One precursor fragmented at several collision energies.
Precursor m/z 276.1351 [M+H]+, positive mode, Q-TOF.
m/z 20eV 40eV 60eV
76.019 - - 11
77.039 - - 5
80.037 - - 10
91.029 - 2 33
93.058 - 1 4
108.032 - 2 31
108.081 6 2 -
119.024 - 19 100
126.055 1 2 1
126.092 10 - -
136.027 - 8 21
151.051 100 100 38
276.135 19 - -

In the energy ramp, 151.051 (C7H7N2O2+) starts as the base peak and 119.024 (C6H3N2O+) ends as it.
Fragments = 151.051 C7H7N2O2+; 136.027 C6H4N2O2+; 119.024 C6H3N2O+; 108.032 C5H4N2O+; 91.029 C5H3N2+; 80.037 C4H4N2+; 76.019 C5H2N+
Formula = C14H17N3O3
Smiles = C#CC1(O)CCN(C(=O)Nc2ccnc(OC)c2)CC1
Name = 4-ethynyl-4-hydroxy-N-(2-methoxypyridin-4-yl)piperidine-1-carboxamide
